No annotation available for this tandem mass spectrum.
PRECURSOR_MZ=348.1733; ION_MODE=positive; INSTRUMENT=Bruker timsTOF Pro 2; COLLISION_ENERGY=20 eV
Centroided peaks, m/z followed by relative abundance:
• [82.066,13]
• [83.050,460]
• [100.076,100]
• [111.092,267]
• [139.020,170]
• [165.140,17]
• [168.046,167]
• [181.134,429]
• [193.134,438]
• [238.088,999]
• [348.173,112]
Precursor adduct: [M+H]+
Formula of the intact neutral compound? C18H22FN3O3
Structure, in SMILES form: O=C(NCC1CCOC1c1c(C)nn(C)c1C)c1ccc(F)cc1O
